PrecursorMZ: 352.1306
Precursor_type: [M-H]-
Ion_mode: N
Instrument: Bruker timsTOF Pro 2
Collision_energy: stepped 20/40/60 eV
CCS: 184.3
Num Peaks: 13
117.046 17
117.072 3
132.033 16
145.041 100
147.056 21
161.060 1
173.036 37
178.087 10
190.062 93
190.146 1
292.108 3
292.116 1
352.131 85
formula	C19H19N3O4
smiles	Cc1ccc(C(CC(=O)O)NC(=O)Cn2c(=O)[nH]c3ccccc32)cc1
name	3-(4-methylphenyl)-3-[2-(2-oxo-2,3-dihydro-1H-1,3-benzodiazol-1-yl)acetamido]propanoic acid
